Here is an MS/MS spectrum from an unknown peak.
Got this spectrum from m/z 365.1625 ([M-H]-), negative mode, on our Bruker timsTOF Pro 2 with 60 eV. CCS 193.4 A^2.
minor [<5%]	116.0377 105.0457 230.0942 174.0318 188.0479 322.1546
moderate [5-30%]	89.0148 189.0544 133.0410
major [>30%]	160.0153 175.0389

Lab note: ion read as [M-H]-, so M = 365.1625 + 1.0073 = 366.1698 Da.
Searched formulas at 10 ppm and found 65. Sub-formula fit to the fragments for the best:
C13H22N10OS -0.3 ppm, 100%
C17H23FN4O4 -1.5 ppm, 100%
C20H22N4O3 +1.6 ppm, 100%
Parsimony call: C20H22N4O3 (+1.6 ppm, RDBE 12) beats C13H22N10OS, which covers the fragments equally but needs more heteroatom kinds.
Given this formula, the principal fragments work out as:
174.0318 C8H4N3O2-, loss of C12H17NO
160.0153 C7H2N3O2-, loss of C13H19NO
Fragment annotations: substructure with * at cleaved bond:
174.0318 *c1cc(C)c2c(=O)[nH]c(O)nc2n1
160.0153 *c1cc(*)c2c(=O)[nH]c(O)nc2n1
Identified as N-(2,2-dimethyl-3-phenylpropyl)-2-hydroxy-5-methyl-4-oxo-3H,4H-pyrido[2,3-d]pyrimidine-7-carboxamide (C20H22N4O3); SMILES: Cc1cc(C(=O)NCC(C)(C)Cc2ccccc2)nc2nc(O)[nH]c(=O)c12
